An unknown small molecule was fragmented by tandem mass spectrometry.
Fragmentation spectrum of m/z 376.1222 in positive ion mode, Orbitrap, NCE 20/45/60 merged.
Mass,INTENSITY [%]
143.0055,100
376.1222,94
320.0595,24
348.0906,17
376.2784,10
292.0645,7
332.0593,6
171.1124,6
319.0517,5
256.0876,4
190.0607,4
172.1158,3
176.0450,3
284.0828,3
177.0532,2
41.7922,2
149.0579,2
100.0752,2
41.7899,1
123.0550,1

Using [M+H]+, the arithmetic 376.1222 - 1.0073 gives 375.1149 Da for M.
Formula: C19H19ClFN3O2, -0.2 ppm, RDBE 11 (one of 51 candidates at 5 ppm).
So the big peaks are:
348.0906 C17H16ClFN3O2+, loss of ethylene (C2H4)
332.0593 C16H12ClFN3O2+, loss of C3H8
320.0595 C15H12ClFN3O2+, loss of C4H8
319.0517 C15H11ClFN3O2+, loss of C4H9
292.0645 C14H12ClFN3O+, loss of C5H8O
143.0055 C7H5ClF+, loss of C12H15N3O2
Result: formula C19H19ClFN3O2, SMILES CCOc1cc2ncnc(NCc3c(F)cccc3Cl)c2cc1OCC
